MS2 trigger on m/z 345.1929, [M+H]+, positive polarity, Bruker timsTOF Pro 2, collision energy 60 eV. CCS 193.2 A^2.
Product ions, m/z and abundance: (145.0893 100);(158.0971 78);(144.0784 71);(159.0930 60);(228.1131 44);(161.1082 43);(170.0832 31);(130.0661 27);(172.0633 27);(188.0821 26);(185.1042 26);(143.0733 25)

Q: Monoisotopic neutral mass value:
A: 344.1848
Q: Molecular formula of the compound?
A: C18H24N4O3
Q: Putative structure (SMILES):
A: Cc1cc(C)cc(-n2nc(NC(=O)NCC3(O)CCOC3)cc2C)c1
Q: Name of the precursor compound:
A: 3-[1-(3,5-dimethylphenyl)-5-methyl-1H-pyrazol-3-yl]-1-[(3-hydroxyoxolan-3-yl)methyl]urea
